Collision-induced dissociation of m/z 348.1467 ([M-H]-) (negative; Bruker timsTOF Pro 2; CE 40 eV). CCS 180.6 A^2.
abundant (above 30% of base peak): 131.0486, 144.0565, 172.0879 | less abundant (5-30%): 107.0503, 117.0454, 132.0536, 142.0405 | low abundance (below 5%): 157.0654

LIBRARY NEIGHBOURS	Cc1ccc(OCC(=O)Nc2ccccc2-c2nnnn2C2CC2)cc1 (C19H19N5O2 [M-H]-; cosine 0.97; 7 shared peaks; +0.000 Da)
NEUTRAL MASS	349.1539
FORMULA	C19H19N5O2
FRAGMENTS	142.0405 C8H4N3-, 131.0486 C9H7O-, 107.0503 C7H7O-
GROUPS	amide, benzene ring
SMILES	Cc1ccccc1OCC(=O)Nc1ccccc1-c1nnnn1C1CC1
NAME	N-[2-(1-cyclopropyl-1H-1,2,3,4-tetrazol-5-yl)phenyl]-2-(2-methylphenoxy)acetamide
